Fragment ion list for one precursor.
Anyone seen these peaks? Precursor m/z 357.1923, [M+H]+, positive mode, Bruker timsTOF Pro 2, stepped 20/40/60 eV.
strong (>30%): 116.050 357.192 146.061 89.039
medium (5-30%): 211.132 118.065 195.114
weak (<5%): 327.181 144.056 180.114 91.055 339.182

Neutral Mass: 356.1848
Precursor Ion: C19H25N4O3+
Fragments: 327.181 C18H23N4O2+; 195.114 C10H15N2O2+; 180.114 C9H14N3O+; 146.061 C9H8NO+; 144.056 C8H6N3+; 118.065 C8H8N+; 116.050 C8H6N+; 89.039 C7H5+
Neutral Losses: CH2O (formaldehyde) to 327.181
Diagnostic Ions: 91.055 = benzyl/tropylium
Formula: C19H24N4O3
Rdbe: 10
Groups: methoxy; secondary amine; nitrile; benzene ring; pyrazole
Smiles: COCCn1cc(C2OCCC2NCc2ccc(C#N)cc2OC)cn1
Name: 3-methoxy-4-({[(2R,3S)-2-[1-(2-methoxyethyl)-1H-pyrazol-4-yl]oxolan-3-yl]amino}methyl)benzonitrile
